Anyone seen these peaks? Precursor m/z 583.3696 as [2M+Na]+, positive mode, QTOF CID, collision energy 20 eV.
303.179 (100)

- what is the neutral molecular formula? C14H24N4O2
- Label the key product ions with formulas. 303.179 C14H24N4NaO2+
